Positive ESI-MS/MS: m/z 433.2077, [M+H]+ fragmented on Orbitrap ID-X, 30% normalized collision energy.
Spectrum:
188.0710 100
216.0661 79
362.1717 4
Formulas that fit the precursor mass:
C21H36O5S2 (0.0 ppm), C18H32ClF3N2O4 (+0.4 ppm), C21H28N4O6 (-1.1 ppm), C16H37ClN4O3S2 (+2.0 ppm), C14H34ClFN8S2 (-3.7 ppm); 70 CHNOPSFCl formulas within 5 ppm
What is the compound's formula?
C21H28N4O6
Annotation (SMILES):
Cc1c(CC(=O)NCCCCC(NC(=O)C(C)N)C(=O)O)c(=O)oc2cc(N)ccc12
Name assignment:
D-Ala-Lys-AMCA
